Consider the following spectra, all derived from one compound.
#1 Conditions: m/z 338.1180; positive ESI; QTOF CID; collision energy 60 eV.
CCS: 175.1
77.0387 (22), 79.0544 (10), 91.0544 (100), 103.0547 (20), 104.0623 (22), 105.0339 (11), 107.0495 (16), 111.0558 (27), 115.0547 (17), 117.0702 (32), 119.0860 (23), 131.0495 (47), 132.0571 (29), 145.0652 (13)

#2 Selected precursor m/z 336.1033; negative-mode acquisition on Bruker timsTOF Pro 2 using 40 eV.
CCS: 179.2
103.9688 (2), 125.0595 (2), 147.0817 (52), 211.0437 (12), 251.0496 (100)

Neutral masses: 337.1107 from 338.1180 as [M+H]+, 337.1106 from 336.1033 as [M-H]-.
1. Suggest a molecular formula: C15H19N3O4S
2. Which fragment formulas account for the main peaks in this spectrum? from the [M+H]+ precursor, 131.0495 C9H7O+; 119.0860 C9H11+; 117.0702 C9H9+; 111.0558 C5H7N2O+; 91.0544 C7H7+
3. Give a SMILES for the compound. CCCc1nnc(NS(=O)(=O)c2cccc3c2OC(C)(C)C3)o1
4. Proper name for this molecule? 2,2-dimethyl-N-(5-propyl-1,3,4-oxadiazol-2-yl)-2,3-dihydro-1-benzofuran-7-sulfonamide
